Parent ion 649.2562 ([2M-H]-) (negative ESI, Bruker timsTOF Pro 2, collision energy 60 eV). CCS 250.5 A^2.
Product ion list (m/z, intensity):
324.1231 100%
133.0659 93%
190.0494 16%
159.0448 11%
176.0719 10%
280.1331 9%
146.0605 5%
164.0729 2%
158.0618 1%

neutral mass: 325.1314
formula: C19H19NO4
rdbe: 11
groups: carboxylic acid; amide; benzene ring
smiles: c1cccc2c1OCCC2C(=O)NCCc1cccc(C(=O)O)c1
